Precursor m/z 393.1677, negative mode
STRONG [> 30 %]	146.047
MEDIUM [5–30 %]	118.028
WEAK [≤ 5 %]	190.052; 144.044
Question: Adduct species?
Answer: [M-H]-
Question: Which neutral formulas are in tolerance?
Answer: C20H22N6O3 (-0.9 ppm), C25H24F2O2 (+1.4 ppm), C18H21F3N6O (+5.3 ppm); 110 CHNOPSFCl formulas within 10 ppm
Question: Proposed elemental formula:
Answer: C20H22N6O3
Question: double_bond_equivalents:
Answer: 13
Question: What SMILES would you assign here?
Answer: CCOc1ccccc1N1CC(c2nc(-c3cnc(NCC)cn3)no2)CC1=O
Question: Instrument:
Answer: Bruker timsTOF Pro 2
Question: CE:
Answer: 60 eV
Question: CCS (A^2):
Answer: 219.0
